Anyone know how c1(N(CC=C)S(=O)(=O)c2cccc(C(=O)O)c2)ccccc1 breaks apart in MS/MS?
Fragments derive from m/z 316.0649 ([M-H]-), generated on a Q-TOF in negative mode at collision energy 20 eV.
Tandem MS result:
120.023: 0.02 C7H4O2-; 132.082: 0.87 C9H10N-; 139.994: 0.33 C6H4O2S-; 141.002: 0.07 C6H5O2S-; 196.044: 1.00 C9H10NO2S-; 208.113: 0.04; 272.076: 0.21 C15H14NO2S-; 316.066: 0.34 C16H14NO4S-.
